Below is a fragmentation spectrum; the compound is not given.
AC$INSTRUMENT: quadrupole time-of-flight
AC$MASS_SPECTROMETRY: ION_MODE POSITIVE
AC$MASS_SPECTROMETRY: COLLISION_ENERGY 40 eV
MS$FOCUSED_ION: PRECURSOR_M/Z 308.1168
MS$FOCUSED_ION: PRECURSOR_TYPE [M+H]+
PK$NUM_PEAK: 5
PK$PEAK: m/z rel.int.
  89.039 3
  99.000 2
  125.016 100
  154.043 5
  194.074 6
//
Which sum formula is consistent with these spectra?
C15H18ClN3O2
Predicted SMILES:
Cn1cc(OC2CN(Cc3cccc(Cl)c3)CC2O)cn1
